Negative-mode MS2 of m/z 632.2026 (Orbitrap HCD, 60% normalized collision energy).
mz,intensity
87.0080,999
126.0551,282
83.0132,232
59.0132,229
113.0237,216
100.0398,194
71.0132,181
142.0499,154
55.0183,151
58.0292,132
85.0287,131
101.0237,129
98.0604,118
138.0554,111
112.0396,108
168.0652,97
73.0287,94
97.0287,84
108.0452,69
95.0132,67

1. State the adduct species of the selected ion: [M-H]-
2. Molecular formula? C23H39NO19
3. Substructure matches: carboxylic acid, amide, aldehyde, alcohol
4. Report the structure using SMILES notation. CC(=O)NC1C(O)CC(OC2C(O)C(CO)OC(OC(C(O)CO)C(O)C(O)C=O)C2O)(C(=O)O)OC1C(O)C(O)CO
5. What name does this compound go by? 3'-Sialyllactose
